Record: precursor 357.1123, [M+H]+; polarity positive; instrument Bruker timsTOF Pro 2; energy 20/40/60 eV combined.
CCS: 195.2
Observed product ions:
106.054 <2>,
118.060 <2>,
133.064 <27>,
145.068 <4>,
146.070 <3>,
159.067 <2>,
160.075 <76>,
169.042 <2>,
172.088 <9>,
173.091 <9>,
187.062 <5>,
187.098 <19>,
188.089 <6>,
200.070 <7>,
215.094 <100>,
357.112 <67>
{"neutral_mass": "356.1040", "precursor_ion": "C18H18ClN4O2+", "fragments": "215.094 C11H11N4O+, 187.098 C10H11N4+, 187.062 C9H7N4O+, 160.075 C10H10NO+, 133.064 C9H9O+", "formula": "C18H17ClN4O2", "rdbe": "12", "groups": "amide; benzene ring; aryl chloride", "smiles": "O(c1cc(C)ccc1Cl)C(C)C(=O)Nc1ccc(-c2nnc[nH]2)cc1"}
